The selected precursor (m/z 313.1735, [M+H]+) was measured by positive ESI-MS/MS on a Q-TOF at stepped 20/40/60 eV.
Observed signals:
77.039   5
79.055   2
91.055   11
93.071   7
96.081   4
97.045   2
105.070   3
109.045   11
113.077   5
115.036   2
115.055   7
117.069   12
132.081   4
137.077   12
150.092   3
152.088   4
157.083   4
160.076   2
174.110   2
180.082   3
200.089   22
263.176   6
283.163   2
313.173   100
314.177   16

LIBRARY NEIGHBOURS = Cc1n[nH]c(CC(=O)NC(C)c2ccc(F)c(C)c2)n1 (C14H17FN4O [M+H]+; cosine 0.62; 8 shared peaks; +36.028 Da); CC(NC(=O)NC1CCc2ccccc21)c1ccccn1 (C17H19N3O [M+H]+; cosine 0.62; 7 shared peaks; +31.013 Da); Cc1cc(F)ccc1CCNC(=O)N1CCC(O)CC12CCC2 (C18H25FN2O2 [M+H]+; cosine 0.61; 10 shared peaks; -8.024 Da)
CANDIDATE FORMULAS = C17H26FO2P (+2.5 ppm), C16H22F2N2O2 (+4.1 ppm), C11H20F4N6 (-7.5 ppm); 28 CHNOPSFCl formulas within 10 ppm
FORMULA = C16H22F2N2O2
FRAGMENTS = 263.176 C15H23N2O2+, 200.089 C10H12F2NO+, 117.069 C9H9+, 113.077 C7H10F+, 109.045 C7H6F+
SMILES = O=C(NCC1C2COCC12)N1C2CCC1CC1(C2)CC1(F)F
